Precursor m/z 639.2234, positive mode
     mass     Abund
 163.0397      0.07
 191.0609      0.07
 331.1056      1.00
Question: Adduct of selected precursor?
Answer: [2M+Na]+
Question: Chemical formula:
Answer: C15H17FN2O4
Question: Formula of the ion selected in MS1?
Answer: C30H34F2N4NaO8+
Question: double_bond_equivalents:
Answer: 8
Question: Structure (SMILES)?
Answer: CC(=O)Nc1ccc(F)c(NC(=O)C2CCC(C(=O)O)C2)c1
Question: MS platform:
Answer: Bruker timsTOF Pro 2
Question: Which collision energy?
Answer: 60 eV
Question: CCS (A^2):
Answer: 228.9
